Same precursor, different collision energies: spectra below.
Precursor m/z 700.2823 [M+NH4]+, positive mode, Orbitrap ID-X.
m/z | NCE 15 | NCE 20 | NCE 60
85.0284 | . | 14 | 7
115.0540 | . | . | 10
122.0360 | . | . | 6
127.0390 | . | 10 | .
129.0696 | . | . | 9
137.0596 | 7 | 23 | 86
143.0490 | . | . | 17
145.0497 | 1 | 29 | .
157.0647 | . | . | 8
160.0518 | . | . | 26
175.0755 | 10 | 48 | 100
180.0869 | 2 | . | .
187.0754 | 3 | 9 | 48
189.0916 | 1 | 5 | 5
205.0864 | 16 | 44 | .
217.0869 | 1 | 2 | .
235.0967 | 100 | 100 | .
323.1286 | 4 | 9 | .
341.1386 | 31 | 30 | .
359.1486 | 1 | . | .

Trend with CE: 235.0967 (C13H15O4+) dominant early, 175.0755 (C11H11O2+) dominant late.
Q: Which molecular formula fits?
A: C32H42O16
Q: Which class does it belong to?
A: Lignans, neolignans and related compounds / Lignan glycosides
Q: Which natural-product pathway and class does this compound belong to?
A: Shikimates and Phenylpropanoids; Lignans; Furofuranoid lignans
Q: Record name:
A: Pinoresinol diglucoside
Q: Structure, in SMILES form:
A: COc1cc(C2OCC3C(c4ccc(OC5OC(CO)C(O)C(O)C5O)c(OC)c4)OCC23)ccc1OC1OC(CO)C(O)C(O)C1O
Q: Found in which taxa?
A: Eucommia ulmoides, Sedum sarmentosum, Eleutherococcus senticosus
